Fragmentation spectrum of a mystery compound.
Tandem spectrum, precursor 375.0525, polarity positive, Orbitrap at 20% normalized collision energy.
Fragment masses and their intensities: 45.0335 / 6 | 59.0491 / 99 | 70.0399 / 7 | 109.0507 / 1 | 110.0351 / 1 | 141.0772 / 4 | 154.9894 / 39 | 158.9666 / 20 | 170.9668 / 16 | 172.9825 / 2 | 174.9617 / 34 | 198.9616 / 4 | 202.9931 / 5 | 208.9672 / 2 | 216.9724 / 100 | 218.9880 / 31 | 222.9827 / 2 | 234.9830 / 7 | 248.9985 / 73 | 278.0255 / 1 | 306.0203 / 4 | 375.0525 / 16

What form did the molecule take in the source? [M+H]+
Enter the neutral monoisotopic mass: 374.0452
Identify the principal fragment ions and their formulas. 248.9985 C9H10ClO4S+; 234.9830 C8H8ClO4S+; 218.9880 C8H8ClO3S+; 216.9724 C8H6ClO3S+; 174.9617 C6H4ClO2S+; 170.9668 C7H4ClOS+; 158.9666 C6H4ClOS+; 59.0491 C3H7O+
Determine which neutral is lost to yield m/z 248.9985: C4H6N4O
What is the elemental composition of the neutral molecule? C13H15ClN4O5S
Predicted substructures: amide, methoxy, sulfonamide, benzene ring, aryl chloride
Compound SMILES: COCCOc1ccc(Cl)cc1S(=O)(=O)NC(=O)Cn1cncn1
